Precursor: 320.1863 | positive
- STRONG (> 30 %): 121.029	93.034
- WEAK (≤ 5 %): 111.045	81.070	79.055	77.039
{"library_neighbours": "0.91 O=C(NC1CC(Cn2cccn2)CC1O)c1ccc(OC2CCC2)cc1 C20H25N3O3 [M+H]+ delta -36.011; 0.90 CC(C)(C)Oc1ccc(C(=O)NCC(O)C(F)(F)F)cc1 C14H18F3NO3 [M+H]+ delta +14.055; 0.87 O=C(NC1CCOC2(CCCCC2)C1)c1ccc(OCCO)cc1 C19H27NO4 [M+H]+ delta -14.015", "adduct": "[M+H]+", "candidate_formulas": "C18H25NO4 (+2.1 ppm), C16H30FNS2 (-4.2 ppm), C12H26N5O3P (+5.3 ppm), C9H24F3N7S (+7.6 ppm), C16H24F3NO2 (+9.7 ppm); 20 CHNOPSFCl formulas within 10 ppm", "formula": "C18H25NO4", "smiles": "CC1(C)C(O)CCN1C(=O)c1ccc(OC2CCOCC2)cc1", "instrument": "Bruker timsTOF Pro 2", "collision_energy": "60 eV", "ccs": "185.2"}
